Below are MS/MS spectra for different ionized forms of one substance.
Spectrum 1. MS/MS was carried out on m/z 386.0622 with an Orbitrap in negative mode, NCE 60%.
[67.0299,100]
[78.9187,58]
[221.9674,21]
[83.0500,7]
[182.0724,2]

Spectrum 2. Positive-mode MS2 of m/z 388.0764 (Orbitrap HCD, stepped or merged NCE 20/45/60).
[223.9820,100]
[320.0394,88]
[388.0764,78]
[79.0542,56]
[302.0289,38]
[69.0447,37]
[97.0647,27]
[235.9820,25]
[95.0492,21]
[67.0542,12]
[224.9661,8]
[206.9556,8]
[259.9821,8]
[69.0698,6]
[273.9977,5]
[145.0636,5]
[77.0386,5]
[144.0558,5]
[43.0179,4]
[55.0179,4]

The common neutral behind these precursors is 387.0695 from 386.0622 as [M-H]-; 387.0691 from 388.0764 as [M+H]+.
FORMULA: C17H18BrN5O
FRAGMENTS: from the [M+H]+ precursor, 320.0394 C14H15BrN3O+; 302.0289 C14H13BrN3+; 223.9820 C8H7BrN3+; 79.0542 C6H7+; 69.0447 C3H5N2+
SMILES: c1(Br)cncc2c(NC3CC(Cn4ccnc4)CC3O)nccc12
